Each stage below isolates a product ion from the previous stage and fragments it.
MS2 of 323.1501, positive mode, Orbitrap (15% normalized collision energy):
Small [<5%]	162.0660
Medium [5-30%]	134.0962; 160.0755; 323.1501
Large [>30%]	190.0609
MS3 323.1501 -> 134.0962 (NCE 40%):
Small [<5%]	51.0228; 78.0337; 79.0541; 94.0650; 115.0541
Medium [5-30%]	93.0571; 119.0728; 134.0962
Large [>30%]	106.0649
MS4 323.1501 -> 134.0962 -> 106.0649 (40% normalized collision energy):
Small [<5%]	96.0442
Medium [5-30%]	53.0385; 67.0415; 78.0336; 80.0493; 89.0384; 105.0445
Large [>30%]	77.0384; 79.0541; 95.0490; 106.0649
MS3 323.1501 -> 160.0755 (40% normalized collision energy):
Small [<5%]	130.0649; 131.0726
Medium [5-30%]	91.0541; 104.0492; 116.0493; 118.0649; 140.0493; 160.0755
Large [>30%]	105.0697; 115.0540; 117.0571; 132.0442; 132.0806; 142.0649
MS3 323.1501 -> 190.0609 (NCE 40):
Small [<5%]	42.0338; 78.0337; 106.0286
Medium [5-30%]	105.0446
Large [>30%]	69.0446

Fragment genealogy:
C18H19N4O2+ -(C9H7N3O2)-> C9H12N+ -(C2H4)-> C7H8N+
C18H19N4O2+ -(C8H9N3O)-> C10H10NO+
C18H19N4O2+ -(C9H11N)-> C9H8N3O2+
adduct: [M+H]+
formula: C18H18N4O2
smiles: Cc1nc(Cn2cccc2C(=O)N2c3ccccc3CC2C)no1
name: 2-METHYL-1-{1-[(5-METHYL-1,2,4-OXADIAZOL-3-YL)METHYL]-1H-PYRROLE-2-CARBONYL}-2,3-DIHYDRO-1H-INDOLE
